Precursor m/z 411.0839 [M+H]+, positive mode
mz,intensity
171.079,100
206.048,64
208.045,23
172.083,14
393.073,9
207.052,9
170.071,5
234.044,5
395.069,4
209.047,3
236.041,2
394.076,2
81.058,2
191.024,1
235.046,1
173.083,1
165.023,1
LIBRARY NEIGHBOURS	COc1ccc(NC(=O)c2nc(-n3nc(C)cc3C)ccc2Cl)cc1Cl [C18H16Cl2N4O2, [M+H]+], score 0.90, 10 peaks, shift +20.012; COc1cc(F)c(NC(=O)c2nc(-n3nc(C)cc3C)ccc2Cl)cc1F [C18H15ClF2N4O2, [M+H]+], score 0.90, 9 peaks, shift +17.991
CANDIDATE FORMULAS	C18H14ClF3N4O2 (+2.2 ppm), C22H19O4PS (+6.0 ppm), C21H11ClN8 (-7.1 ppm), C10H24Cl2N6O3S2 (+9.2 ppm); 251 CHNOPSFCl formulas within 10 ppm
FORMULA	C18H14ClF3N4O2
FRAGMENTS	393.073 C18H13ClF3N4O+; 206.048 C10H9ClN3+; 170.071 C10H8N3+
SMILES	Cc1cc(C)n(-c2ccc(Cl)c(C(=O)Nc3ccc(OC(F)(F)F)cc3)n2)n1
INSTRUMENT	Bruker timsTOF Pro 2
COLLISION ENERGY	40 eV
CCS	194.2
